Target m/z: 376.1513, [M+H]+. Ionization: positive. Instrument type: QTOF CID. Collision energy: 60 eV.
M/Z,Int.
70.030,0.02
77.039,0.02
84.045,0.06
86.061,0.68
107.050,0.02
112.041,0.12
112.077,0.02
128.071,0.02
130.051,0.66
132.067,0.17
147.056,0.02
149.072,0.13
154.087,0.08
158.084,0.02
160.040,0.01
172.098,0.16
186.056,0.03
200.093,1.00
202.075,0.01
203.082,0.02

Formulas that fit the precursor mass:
C17H26ClNO6 (-2.2 ppm), C18H21N3O6 (+2.6 ppm), C10H26ClN7O4S (-4.1 ppm), C22H21N3OS (+9.3 ppm); 90 CHNOPSFCl formulas within 10 ppm
Composition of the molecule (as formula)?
C18H21N3O6
What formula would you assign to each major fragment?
200.093 C9H14NO4+; 130.051 C5H8NO3+; 86.061 C4H8NO+
From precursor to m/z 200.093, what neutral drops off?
C9H8N2O2
Name:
4-{4-[3-(4-methoxyphenyl)-1,2,4-oxadiazol-5-yl]butanoyl}morpholine-2-carboxylic acid
Tentative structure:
COc1ccc(-c2noc(CCCC(=O)N3CCOC(C(=O)O)C3)n2)cc1
